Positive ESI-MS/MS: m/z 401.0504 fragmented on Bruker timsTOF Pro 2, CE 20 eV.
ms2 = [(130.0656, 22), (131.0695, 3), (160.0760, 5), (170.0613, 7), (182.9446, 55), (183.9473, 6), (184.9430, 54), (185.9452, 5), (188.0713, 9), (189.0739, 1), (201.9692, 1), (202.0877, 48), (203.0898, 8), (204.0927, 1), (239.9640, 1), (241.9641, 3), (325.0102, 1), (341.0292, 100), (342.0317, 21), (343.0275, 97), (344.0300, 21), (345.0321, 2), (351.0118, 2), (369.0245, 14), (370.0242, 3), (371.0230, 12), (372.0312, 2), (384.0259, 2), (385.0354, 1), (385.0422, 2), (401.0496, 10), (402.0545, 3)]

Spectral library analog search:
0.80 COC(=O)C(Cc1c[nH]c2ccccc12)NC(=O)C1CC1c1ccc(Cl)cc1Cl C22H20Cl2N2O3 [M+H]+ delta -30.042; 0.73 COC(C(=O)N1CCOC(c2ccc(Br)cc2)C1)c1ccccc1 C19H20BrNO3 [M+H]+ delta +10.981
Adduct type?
[M+H]+
Determine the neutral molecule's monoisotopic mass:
400.0423
Empirical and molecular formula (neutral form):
C19H17BrN2O3
Determine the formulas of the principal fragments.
369.0245 C18H14BrN2O2+, 341.0292 C17H14BrN2O+, 202.0877 C12H12NO2+, 188.0713 C11H10NO2+, 182.9446 C7H4BrO+, 170.0613 C11H8NO+, 160.0760 C10H10NO+, 130.0656 C9H8N+
Are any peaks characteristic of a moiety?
130.0656 = indolylmethyl (quinolinium)
Top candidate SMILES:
COC(=O)C(Cc1c[nH]c2ccccc12)NC(=O)c1ccccc1Br
